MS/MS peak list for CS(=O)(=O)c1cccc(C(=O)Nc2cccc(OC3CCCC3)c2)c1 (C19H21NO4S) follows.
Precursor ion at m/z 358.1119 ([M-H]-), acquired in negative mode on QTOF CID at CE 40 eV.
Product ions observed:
134.025/999 C7H4NO2-
78.987/612 CH3O2S-
288.034/552 C14H10NO4S-
155.018/488 C7H7O2S-
92.027/148 C6H4O-
290.048/117 C14H12NO4S-
358.112/95 C19H20NO4S-
182.074/76
274.017/57 C13H8NO4S-
211.063/48 C13H9NO2-
139.993/44 C6H4O2S-
139.996/44
